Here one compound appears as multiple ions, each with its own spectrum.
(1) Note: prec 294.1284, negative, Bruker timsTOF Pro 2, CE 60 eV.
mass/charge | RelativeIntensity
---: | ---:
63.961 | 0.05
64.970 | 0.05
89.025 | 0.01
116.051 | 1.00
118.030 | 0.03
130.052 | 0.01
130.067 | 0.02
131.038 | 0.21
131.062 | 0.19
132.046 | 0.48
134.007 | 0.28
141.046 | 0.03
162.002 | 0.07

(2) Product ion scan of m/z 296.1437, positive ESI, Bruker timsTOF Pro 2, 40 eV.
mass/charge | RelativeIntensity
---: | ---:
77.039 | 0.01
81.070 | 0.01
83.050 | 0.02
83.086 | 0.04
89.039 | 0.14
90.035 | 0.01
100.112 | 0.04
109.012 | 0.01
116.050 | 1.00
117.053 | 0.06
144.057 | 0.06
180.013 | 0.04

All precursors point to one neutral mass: 295.1357 from 294.1284 as [M-H]-; 295.1364 from 296.1437 as [M+H]+.
{"formula": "C14H21N3O2S", "fragments": "from the [M-H]- precursor, 162.002 C8H4NOS-, 134.007 C7H4NS-, 116.051 C8H6N-, 64.970 HO2S-, 63.961 O2S-", "smiles": "C(CN)(CCCC)NS(=O)(=O)c1ccc(C#N)cc1C"}
